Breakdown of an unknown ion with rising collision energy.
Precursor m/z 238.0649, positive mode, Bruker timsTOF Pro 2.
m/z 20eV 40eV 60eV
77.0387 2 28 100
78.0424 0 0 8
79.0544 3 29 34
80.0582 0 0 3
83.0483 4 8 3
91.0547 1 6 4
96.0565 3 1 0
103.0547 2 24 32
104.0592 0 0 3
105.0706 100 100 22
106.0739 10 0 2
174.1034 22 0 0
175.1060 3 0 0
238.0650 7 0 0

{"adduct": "[M+H-CH3OH]+", "formula": "C11H15N3O3S", "smiles": "O=C1CN(S(=O)(=O)c2cccc(CN)c2)CCN1"}
